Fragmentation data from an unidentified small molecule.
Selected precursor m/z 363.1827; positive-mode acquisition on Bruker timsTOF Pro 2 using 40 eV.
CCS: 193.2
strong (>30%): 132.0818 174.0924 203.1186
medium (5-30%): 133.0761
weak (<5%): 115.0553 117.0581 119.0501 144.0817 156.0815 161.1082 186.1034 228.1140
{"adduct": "[M+H]+", "precursor_ion": "C21H23N4O2+", "formula": "C21H22N4O2", "groups": "amide, tertiary amine, benzene ring", "smiles": "CC(=O)Nc1cccc2c1CCN(Cc1noc(-c3ccccc3C)n1)C2"}
